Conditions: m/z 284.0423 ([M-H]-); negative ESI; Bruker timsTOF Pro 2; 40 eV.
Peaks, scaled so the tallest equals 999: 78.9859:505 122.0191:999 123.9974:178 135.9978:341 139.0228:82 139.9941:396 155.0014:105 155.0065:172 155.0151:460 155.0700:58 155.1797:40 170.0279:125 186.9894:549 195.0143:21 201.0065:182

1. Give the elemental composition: C12H15NO3S2
2. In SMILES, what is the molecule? c1(SCC(=O)NCC=C)ccc(S(C)(=O)=O)cc1
